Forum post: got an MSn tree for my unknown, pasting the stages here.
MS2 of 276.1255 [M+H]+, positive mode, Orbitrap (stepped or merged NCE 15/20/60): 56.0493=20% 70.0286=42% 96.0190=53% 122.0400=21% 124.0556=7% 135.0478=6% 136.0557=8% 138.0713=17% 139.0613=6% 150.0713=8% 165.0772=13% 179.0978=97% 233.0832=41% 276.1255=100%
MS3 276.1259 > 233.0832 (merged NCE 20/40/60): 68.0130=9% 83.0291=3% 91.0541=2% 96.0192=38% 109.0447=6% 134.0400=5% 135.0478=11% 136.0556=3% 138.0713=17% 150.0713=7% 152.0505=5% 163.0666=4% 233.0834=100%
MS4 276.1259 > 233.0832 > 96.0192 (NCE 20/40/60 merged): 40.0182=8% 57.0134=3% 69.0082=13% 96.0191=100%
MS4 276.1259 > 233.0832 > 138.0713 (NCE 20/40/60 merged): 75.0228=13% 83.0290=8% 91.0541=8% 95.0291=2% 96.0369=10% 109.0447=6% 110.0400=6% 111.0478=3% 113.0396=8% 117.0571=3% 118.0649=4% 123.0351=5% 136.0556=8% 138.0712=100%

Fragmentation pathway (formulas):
C13H15FN5O+ -(C2H5N)-> C11H10FN4O+ -(C8H8FN)-> C3H2N3O+
C13H15FN5O+ -(C2H5N)-> C11H10FN4O+ -(C3HN3O)-> C8H9FN+
{"formula": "C13H14FN5O", "smiles": "[nH]1ncc(C(=O)N2CCN(c3ccc(F)cc3)CC2)n1"}
